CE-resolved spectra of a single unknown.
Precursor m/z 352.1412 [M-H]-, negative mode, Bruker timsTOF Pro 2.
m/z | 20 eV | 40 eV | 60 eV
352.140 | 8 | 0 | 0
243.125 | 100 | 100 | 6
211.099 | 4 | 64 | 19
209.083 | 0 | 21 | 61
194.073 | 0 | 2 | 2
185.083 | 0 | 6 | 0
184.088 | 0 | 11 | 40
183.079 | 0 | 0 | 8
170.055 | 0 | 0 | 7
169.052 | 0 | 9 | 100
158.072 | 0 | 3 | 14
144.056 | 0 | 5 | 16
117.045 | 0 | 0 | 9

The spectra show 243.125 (C13H15N4O-) as the strongest signal at low energy, with 169.052 (C9H5N4-) taking its place at high energy.
fragments: 243.125 C13H15N4O-; 211.099 C12H11N4-; 209.083 C12H9N4-; 184.088 C11H10N3-; 169.052 C9H5N4-; 158.072 C9H8N3-; 144.056 C8H6N3-
formula: C18H19N5O3
smiles: COC1CC(c2nc(-c3cccnc3)c[nH]2)N(C(=O)Cc2ccon2)C1
